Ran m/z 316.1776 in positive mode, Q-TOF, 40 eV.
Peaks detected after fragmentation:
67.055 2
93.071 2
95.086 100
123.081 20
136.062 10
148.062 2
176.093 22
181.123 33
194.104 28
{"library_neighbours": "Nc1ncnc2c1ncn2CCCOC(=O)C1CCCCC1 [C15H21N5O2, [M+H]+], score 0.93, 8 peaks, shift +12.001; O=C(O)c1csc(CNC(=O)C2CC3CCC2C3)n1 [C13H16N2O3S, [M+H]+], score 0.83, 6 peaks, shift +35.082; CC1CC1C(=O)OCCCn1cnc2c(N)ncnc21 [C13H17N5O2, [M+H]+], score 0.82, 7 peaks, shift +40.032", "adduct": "[M+H]+", "formula": "C16H21N5O2", "diagnostic_ions": "136.062 = protonated adenine", "groups": "ester; imidazole; pyrimidine", "smiles": "Nc1ncnc2c1ncn2CCCOC(=O)C1CC2CCC1C2"}
